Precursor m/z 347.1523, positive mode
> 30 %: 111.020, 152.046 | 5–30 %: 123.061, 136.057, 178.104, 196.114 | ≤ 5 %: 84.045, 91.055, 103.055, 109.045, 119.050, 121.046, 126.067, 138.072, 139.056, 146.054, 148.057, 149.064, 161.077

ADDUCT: [M+H]+
FORMULA: C17H19FN4O3
SMILES: COc1cc(NC(=O)N2CC(C)OC(c3ccc(F)cc3)C2)ncn1
INSTRUMENT: Bruker timsTOF Pro 2
COLLISION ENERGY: 40 eV
CCS: 185.7
